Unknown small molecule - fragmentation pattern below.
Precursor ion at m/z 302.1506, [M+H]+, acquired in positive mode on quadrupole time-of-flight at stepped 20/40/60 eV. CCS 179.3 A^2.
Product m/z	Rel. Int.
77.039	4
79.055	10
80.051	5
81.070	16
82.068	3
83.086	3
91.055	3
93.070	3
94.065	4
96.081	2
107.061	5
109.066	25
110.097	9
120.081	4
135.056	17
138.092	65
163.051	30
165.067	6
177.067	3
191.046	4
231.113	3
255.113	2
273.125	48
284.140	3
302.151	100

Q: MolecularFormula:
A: C16H19N3O3
Q: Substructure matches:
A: amide; lactam; secondary amine; benzene ring; piperidine
Q: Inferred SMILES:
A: O=C1COc2cc(NC(=O)C3CC34CCNCC4)ccc2N1
Q: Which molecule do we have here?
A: N-(3-oxo-3,4-dihydro-2H-1,4-benzoxazin-7-yl)-6-azaspiro[2.5]octane-1-carboxamide
